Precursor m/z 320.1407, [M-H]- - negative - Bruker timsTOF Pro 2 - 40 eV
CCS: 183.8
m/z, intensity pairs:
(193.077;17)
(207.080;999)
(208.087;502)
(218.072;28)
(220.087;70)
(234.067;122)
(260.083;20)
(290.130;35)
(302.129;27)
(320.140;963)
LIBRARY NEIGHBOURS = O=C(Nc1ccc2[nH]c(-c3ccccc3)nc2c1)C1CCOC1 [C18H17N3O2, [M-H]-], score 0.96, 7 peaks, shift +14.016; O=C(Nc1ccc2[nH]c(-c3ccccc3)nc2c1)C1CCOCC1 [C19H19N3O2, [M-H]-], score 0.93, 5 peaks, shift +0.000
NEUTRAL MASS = 321.1477
FORMULA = C19H19N3O2
PRECURSOR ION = C19H18N3O2-
FRAGMENTS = 234.067 C14H8N3O-; 220.087 C14H10N3-; 208.087 C13H10N3-
GROUPS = amide, benzene ring, imidazole
SMILES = O=C(Nc1ccc2[nH]c(-c3ccccc3)nc2c1)C1CCCOC1
NAME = N-(2-phenyl-1H-1,3-benzodiazol-5-yl)oxane-3-carboxamide
